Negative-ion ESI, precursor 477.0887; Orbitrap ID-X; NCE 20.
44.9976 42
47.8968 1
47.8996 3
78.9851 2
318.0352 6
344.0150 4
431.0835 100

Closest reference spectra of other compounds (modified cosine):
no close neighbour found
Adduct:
[M+HCOO]-
Elemental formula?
C21H21ClN2O4S
Anyone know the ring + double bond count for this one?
12
Please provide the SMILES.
O=C(CS(=O)(=O)c1cn(Cc2ccc(Cl)cc2)c2ccccc12)N1CCOCC1
